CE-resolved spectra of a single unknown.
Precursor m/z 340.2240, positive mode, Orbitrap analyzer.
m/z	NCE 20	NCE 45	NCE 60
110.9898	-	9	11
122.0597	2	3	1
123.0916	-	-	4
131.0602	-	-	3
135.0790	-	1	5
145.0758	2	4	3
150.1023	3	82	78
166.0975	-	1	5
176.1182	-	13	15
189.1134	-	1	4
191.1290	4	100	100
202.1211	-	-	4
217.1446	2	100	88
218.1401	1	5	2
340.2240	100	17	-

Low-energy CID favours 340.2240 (C18H26N7+), whereas high-energy CID favours 191.1290 (C10H15N4+).
ADDUCT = [M+H]+
FORMULA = C18H25N7
SMILES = CCc1cc(N2CCN(c3nccc(N4CCCC4)n3)CC2)ncn1
